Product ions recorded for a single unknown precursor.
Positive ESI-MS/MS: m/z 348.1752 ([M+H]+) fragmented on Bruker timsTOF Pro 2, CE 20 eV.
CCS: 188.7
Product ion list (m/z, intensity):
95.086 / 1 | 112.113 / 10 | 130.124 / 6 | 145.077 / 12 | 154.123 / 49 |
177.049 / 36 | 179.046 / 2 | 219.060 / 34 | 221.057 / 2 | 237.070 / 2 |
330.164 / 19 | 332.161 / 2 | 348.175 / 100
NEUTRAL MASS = 347.1667
PRECURSOR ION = C18H26N3O2S+
FRAGMENTS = 330.164 C18H24N3OS+; 219.060 C11H11N2OS+; 177.049 C9H9N2S+; 154.123 C9H16NO+; 145.077 C9H9N2+; 130.124 C7H16NO+; 112.113 C7H14N+
NEUTRAL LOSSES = H2O (water) to 330.164
FORMULA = C18H25N3O2S
RDBE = 8
GROUPS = amide; alcohol; thioether; benzene ring; imidazole
SMILES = C(C)(SCC(=O)NCC1(O)CCCCC1)c1nc2ccccc2[nH]1
